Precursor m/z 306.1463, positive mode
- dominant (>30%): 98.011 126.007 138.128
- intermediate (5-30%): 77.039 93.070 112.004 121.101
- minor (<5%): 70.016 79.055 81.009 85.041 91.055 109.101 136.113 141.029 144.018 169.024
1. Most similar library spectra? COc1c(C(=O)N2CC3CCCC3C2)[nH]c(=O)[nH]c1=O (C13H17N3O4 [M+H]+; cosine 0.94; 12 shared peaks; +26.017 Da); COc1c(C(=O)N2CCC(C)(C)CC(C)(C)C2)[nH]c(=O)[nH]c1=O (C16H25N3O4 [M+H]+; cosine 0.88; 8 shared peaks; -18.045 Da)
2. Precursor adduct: [M+H]+
3. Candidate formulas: C15H19N3O4 (+4.8 ppm), C12H23ClF3NO2 (+6.8 ppm), C10H20ClN7O2 (+7.6 ppm); 28 CHNOPSFCl formulas within 10 ppm
4. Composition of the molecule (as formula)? C15H19N3O4
5. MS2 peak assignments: 138.128 C9H16N+; 126.007 C4H2N2O3+; 121.101 C9H13+; 112.004 C4H2NO3+; 98.011 C3H2N2O2+; 93.070 C7H9+; 91.055 C7H7+; 77.039 C6H5+
6. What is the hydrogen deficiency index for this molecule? 8
7. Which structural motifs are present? amide; methoxy; pyrrolidine; pyrimidine
8. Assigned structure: COc1c(C(=O)N2CC3C4CCC(C4)C3C2)[nH]c(=O)[nH]c1=O
9. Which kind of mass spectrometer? Bruker timsTOF Pro 2
10. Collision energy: 60 eV
11. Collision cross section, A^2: 169.1
